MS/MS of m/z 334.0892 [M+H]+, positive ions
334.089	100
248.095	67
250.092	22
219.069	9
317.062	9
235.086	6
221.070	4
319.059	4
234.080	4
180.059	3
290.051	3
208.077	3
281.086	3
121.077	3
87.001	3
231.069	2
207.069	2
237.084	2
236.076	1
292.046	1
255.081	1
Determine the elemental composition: C15H16ClN5S
Label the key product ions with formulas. 317.062 C15H14ClN4S+, 248.095 C13H15ClN3+, 234.080 C12H13ClN3+, 219.069 C12H12ClN2+
Detected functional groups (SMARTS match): benzene ring, pyrazole, aryl chloride
Write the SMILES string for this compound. CC(C)c1c(NCc2nncs2)cnn1-c1ccccc1Cl
MS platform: Bruker timsTOF Pro 2
Which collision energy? 20 eV
Collision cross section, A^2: 174.6
